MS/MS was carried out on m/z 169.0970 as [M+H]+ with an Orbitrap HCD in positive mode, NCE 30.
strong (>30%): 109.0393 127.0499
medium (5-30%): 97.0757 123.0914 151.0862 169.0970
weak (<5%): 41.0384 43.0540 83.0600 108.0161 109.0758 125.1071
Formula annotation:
C8H12N2O2
Annotated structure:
Cc1cc(C(=O)O)nn1C(C)C
